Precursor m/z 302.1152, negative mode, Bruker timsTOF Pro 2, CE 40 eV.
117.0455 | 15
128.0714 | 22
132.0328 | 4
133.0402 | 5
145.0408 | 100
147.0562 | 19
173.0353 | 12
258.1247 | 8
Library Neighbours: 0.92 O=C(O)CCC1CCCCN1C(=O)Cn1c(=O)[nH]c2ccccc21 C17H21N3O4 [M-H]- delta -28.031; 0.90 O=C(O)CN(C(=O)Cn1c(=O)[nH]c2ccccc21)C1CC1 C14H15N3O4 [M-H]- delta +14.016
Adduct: [M-H]-
Candidate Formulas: C15H17N3O4 (+1.9 ppm), C9H19F2N3O6 (-5.7 ppm), C15H17F4NO (-7.1 ppm), C15H18ClN5 (-8.6 ppm); 37 CHNOPSFCl formulas within 10 ppm
Formula: C15H17N3O4
Rdbe: 9
Smiles: O=C(O)C1CCCN(C(=O)Cn2c(=O)[nH]c3ccccc32)C1
